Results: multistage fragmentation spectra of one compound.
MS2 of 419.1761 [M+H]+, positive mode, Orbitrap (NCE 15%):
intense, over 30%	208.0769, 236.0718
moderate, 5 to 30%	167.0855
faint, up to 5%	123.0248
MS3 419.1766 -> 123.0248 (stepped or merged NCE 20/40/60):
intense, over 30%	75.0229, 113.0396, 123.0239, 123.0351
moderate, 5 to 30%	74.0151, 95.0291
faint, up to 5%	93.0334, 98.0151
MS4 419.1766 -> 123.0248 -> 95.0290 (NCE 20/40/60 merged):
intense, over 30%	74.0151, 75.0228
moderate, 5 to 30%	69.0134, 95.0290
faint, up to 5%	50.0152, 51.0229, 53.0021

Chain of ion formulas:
C25H24FN2O3+ -(C18H20N2O2)-> C7H4FO+ -(CO)-> C6H4F+
- State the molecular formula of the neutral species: C25H23FN2O3
- Structure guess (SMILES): c1ccc(-c2ccc(CNC(=O)C3CC(O)CN3C(=O)c3ccc(F)cc3)cc2)cc1
